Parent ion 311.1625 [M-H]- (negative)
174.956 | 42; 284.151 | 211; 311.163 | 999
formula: C16H20N6O
precursor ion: C16H19N6O-
neutral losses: CHN (hydrogen cyanide) to 284.151
name: N-{1-[5-(PIPERIDIN-1-YL)PYRIMIDIN-4-YL]-1H-PYRAZOL-4-YL}CYCLOPROPANECARBOXAMIDE
smiles: O=C(Nc1cnn(-c2ncncc2N2CCCCC2)c1)C1CC1
instrument: Orbitrap ID-X
collision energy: merged NCE 20/30/60
